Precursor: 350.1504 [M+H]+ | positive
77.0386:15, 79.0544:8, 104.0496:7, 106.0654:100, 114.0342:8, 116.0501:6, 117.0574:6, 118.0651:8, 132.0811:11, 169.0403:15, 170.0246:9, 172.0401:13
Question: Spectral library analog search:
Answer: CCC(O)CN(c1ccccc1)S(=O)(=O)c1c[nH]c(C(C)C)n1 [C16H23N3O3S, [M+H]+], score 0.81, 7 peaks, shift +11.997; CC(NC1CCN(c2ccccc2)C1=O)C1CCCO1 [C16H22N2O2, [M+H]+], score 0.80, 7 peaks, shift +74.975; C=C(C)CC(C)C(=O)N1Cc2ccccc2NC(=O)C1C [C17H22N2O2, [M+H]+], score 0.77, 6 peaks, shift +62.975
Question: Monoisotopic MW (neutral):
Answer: 349.1426
Question: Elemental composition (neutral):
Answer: C20H19N3O3
Question: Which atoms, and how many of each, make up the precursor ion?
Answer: C20H20N3O3+
Question: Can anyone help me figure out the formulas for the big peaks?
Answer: 170.0246 C10H4NO2+; 169.0403 C10H5N2O+; 132.0811 C9H10N+; 106.0654 C7H8N+; 77.0386 C6H5+
Question: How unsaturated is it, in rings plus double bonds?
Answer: 13
Question: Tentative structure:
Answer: CC(O)CN(Cc1nc2c(oc3ccccc32)c(=O)[nH]1)c1ccccc1
Question: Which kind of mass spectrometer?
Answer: Bruker timsTOF Pro 2
Question: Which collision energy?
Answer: 60 eV
Question: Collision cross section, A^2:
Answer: 182.8
